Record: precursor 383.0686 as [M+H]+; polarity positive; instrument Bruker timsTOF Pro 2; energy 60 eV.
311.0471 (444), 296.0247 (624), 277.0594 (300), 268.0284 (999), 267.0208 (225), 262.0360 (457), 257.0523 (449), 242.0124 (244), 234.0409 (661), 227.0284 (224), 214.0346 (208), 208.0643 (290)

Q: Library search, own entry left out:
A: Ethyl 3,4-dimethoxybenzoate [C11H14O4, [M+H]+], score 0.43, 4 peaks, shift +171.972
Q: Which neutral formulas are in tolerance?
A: C17H13F3N2O3S (+3.7 ppm), C10H21F2N2O5PS2 (+4.1 ppm), C14H20ClO8P (+7.6 ppm); 202 CHNOPSFCl formulas within 10 ppm
Q: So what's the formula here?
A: C17H13F3N2O3S
Q: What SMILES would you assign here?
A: COc1ccc(-c2cc(C(F)(F)F)c(C#N)c(SCCC(=O)O)n2)cc1
